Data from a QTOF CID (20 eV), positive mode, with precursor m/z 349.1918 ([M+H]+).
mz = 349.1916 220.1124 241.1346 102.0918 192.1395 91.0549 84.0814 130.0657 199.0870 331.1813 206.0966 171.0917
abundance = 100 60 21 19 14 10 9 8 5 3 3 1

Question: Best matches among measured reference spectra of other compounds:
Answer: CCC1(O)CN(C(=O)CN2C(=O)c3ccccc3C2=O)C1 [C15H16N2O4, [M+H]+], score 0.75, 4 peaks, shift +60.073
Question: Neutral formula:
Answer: C22H24N2O2
Question: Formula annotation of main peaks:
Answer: 241.1346 C15H17N2O+; 192.1395 C12H18NO+; 102.0918 C5H12NO+; 91.0549 C7H7+; 84.0814 C5H10N+
Question: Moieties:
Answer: amide, benzene ring, indole, piperidine
Question: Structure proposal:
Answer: O=C(Cc1c[nH]c2ccccc12)N1CCC(OCc2ccccc2)CC1
